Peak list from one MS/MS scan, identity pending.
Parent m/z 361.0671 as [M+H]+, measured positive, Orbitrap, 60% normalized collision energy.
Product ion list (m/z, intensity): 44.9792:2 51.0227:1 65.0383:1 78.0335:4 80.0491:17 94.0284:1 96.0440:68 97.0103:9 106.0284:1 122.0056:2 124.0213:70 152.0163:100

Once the [M+H]+ adduct is accounted for, M = 361.0671 - 1.0073 = 360.0598 Da.
Exam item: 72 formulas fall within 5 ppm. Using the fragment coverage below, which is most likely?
C17H16N2O3S2 -1.1 ppm, 100%
C12H17ClN6OS2 +1.2 ppm, 100%
C11H15F3N2O6S -1.3 ppm, 100%
C11H17N6O2PS2 +1.7 ppm, 100%
C15H10F2N6OS -1.8 ppm, 100%
Result: C17H16N2O3S2 (-1.1 ppm, RDBE 11). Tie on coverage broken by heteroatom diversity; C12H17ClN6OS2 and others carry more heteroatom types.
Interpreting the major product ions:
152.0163 C7H6NOS+, loss of C10H11NO2S
124.0213 C6H6NS+, loss of C11H11NO3S
97.0103 C5H5S+, loss of C12H12N2O3S
96.0440 C5H6NO+, loss of C12H11NO2S2
80.0491 C5H6N+, loss of C12H11NO3S2
78.0335 C5H4N+, loss of C12H13NO3S2
Explained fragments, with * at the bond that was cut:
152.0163 *C(=O)c1cccnc1SC
124.0213 *c1cccnc1SC
80.0491 *c1cccnc1*
78.0335 *c1cccnc1*
It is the C17H16N2O3S2 compound drawn as CSc1ncccc1C(=O)NCC(O)(c1ccoc1)c1cccs1.
